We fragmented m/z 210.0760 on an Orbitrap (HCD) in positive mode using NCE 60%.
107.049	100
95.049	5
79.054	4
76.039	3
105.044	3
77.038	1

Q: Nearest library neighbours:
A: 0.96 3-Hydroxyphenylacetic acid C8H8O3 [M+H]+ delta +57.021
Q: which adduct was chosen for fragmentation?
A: [M+H]+
Q: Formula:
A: C10H11NO4
Q: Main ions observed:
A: 107.049 C7H7O+, 95.049 C6H7O+, 79.054 C6H7+
Q: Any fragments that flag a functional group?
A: 107.049 = hydroxybenzyl
Q: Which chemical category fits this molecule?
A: Carboxylic acids and derivatives
Q: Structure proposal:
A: c1cc(O)ccc1CC(=O)NCC(=O)O
Q: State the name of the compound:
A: 4-Hydroxyphenylacetylglycine
